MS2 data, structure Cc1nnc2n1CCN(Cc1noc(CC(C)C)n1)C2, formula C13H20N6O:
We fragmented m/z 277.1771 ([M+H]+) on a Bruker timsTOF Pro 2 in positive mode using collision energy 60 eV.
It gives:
68.050 508 C4H6N+
80.049 480
82.065 302
94.066 356
95.061 409 C5H7N2+
110.072 578 C5H8N3+
122.071 999 C6H8N3+
123.093 307 C7H11N2+
Collision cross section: 165.8
